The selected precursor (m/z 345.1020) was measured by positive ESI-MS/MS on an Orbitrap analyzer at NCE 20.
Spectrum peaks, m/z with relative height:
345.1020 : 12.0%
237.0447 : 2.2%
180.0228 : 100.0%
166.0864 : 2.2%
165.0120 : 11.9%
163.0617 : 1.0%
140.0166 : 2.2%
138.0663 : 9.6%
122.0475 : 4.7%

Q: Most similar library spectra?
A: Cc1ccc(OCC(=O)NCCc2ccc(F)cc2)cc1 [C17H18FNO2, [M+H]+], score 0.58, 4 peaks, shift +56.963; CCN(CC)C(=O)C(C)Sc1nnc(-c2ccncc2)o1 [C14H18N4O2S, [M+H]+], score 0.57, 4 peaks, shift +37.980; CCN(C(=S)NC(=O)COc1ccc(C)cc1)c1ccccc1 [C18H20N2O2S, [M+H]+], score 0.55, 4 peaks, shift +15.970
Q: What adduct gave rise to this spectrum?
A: [M+H]+
Q: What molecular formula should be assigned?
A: C16H16N4O3S
Q: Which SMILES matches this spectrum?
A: Cc1cccc(OCC(=O)NC(=S)NNC(=O)c2ccncc2)c1
